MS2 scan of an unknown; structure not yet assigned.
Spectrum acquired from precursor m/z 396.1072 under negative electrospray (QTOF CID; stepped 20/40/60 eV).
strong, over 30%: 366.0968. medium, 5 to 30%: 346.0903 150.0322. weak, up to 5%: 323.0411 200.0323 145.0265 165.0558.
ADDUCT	[M-H]-
NEUTRAL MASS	397.1137
PRECURSOR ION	C19H17F3NO5-
FRAGMENTS	366.0968 C18H15F3NO4-; 323.0411 C15H8F3NO4-; 150.0322 C8H6O3-; 145.0265 C7H4F3-
NEUTRAL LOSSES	CH2O (formaldehyde) to 366.0968
FORMULA	C19H18F3NO5
RDBE	10
GROUPS	amide; alcohol; methoxy; benzene ring; trifluoromethyl
SMILES	C1COc2c(OC)cc(C(=O)NC(CO)c3ccc(C(F)(F)F)cc3)cc2O1
